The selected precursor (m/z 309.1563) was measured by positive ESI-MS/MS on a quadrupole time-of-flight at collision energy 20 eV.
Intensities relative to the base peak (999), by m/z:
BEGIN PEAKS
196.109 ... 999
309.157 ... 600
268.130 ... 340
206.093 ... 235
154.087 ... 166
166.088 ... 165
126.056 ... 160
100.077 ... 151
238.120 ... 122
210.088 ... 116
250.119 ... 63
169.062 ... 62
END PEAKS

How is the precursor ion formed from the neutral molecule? [M+H]+. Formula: C14H20N4O4. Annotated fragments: 206.093 C10H12N3O2+, 196.109 C9H14N3O2+, 166.088 C9H12NO2+, 154.087 C8H12NO2+, 126.056 C6H8NO2+. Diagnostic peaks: 100.077 = methylene-morpholinium. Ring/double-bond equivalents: 7. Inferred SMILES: CC(=O)N1CC(C(=O)N2CCOC(C)C2c2nc(C)no2)C1.
